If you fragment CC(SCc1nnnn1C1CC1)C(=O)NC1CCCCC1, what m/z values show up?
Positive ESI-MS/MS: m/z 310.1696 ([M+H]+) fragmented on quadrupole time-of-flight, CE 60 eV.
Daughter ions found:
BEGIN PEAKS
67.054 (41)
70.029 (44)
72.045 (60)
73.011 (1000)
81.070 (38)
83.086 (388)
85.011 (255)
86.990 (34)
88.022 (43)
89.006 (85)
98.097 (81)
100.021 (241)
104.017 (217)
112.022 (101)
118.032 (221)
END PEAKS
Ion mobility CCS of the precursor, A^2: 177.8
